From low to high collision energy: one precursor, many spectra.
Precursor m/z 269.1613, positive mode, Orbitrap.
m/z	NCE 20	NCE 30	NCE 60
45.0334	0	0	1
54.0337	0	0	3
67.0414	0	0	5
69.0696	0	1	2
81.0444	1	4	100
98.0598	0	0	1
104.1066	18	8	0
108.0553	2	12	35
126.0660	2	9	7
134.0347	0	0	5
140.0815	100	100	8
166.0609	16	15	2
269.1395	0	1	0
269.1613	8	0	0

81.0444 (C4H5N2+) becomes the base peak at high energy, while 140.0815 (C6H10N3O+) holds that role at low energy.
1. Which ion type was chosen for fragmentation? [M+H]+
2. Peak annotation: 166.0609 C7H8N3O2+, 140.0815 C6H10N3O+, 108.0553 C5H6N3+, 104.1066 C5H14NO+, 81.0444 C4H5N2+
3. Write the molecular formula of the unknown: C12H20N4O3
4. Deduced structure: COCc1ccnc(NC(=O)NC(CO)C(C)C)n1
